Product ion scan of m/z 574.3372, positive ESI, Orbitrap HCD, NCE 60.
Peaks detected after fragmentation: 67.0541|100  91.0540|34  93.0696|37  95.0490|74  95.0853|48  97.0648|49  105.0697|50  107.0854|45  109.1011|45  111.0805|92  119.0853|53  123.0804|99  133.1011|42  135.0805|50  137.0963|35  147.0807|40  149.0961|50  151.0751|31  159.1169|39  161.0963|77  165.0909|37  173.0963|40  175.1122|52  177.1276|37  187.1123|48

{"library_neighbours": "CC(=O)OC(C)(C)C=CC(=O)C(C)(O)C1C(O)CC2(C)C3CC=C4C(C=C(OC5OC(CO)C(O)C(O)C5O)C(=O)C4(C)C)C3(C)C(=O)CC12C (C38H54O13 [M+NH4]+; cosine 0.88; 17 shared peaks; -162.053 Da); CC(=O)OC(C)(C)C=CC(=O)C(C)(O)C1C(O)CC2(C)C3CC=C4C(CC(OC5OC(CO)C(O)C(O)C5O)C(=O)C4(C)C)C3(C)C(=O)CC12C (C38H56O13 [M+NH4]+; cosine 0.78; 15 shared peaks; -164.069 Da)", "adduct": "[M+NH4]+", "candidate_formulas": "C32H44O8 (-0.4 ppm), C31H48ClF2O2P (-2.7 ppm), C22H45ClF4N4O5 (+3.4 ppm), C36H44O3S (+4.1 ppm); 131 CHNOPSFCl formulas within 5 ppm", "formula": "C32H44O8", "fragments": "123.0804 C8H11O+; 111.0805 C7H11O+; 67.0541 C5H7+"}
